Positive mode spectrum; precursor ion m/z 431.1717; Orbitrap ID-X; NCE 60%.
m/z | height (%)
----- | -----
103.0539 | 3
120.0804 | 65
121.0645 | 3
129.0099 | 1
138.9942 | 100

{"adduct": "[M+H]+", "formula": "C23H27ClN2O4", "smiles": "COC(=O)C(Cc1ccccc1)NC(=O)C(CC(C)C)NC(=O)c1ccc(Cl)cc1"}
